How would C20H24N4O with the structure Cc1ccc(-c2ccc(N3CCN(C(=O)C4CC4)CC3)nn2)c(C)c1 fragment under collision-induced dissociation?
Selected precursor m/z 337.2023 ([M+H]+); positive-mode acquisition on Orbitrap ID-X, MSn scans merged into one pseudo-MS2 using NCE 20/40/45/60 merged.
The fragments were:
[44.0495 11] "C2H6N+"
[56.0494 3] "C3H6N+"
[69.0333 4] "C4H5O+"
[70.0650 3] "C4H8N+"
[79.0541 3]
[83.0603 8] "C4H7N2+"
[105.0698 2] "C8H9+"
[121.0759 2] "C7H9N2+"
[136.0869 16] "C7H10N3+"
[139.0542 3]
[168.0808 3] "C12H10N+"
[183.0917 4] "C12H11N2+"
[185.1074 4] "C12H13N2+"
[187.1231 2]
[200.1182 3] "C12H14N3+"
[226.1339 63] "C14H16N3+"
[252.1495 25] "C16H18N3+"
[269.1762 100] "C16H21N4+"
[337.2016 19] "C20H25N4O+"
